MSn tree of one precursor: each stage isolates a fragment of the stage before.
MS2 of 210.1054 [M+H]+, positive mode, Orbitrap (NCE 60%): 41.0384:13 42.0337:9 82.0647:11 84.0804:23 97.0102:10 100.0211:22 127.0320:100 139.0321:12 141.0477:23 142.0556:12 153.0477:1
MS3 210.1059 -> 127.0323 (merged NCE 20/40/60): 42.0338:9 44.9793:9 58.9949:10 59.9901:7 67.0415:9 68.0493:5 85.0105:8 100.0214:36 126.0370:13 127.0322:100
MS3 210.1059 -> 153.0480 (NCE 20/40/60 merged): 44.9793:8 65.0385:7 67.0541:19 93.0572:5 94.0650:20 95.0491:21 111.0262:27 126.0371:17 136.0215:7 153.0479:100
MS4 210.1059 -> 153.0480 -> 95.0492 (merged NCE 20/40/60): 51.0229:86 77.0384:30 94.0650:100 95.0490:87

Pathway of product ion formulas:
C10H16N3S+ -(C5H9N)-> C5H7N2S+
C10H16N3S+ -(C3H7N)-> C7H9N2S+
What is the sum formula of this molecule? C10H15N3S
Compound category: Azepines
Annotated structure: C=CCN1CCc2nc(N)sc2CC1
Known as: Talipexole
